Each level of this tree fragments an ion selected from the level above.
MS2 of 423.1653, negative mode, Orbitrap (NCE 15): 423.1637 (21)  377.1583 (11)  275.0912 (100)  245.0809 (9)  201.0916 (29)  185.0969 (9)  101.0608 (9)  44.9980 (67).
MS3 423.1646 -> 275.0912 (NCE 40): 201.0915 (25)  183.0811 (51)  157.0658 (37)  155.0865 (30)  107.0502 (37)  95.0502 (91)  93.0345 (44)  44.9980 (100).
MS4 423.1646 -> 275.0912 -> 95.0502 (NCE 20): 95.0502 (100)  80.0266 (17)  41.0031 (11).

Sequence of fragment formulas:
C21H27O9- -(C6H12O4)-> C15H15O5-
The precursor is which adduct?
[M+HCOO]-
Provide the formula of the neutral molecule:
C20H26O7
What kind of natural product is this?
Terpenoids / Sesquiterpenoids / Germacrane sesquiterpenoids
Identify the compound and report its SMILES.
C=C1C(=O)OC2C=C(CO)CCC=C(C=O)C(O)C(OC(=O)C(C)CC)C12
